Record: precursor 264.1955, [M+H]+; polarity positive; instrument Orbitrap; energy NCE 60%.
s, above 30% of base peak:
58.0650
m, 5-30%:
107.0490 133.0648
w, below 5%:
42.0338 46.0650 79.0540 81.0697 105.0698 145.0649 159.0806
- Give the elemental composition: C16H25NO2
- Assigned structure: CN(C)CC(c1ccc(O)cc1)C1(O)CCCCC1
- What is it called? Desvenlafaxine
